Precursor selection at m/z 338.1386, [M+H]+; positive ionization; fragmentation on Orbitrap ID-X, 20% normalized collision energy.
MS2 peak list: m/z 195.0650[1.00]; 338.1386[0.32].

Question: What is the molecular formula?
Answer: C20H19NO4
Question: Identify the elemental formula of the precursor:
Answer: C20H20NO4+
Question: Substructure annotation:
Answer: amide; methoxy; benzene ring
Question: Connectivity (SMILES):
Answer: COc1cc(OC)c(C(=O)Nc2cccc3ccccc23)cc1OC
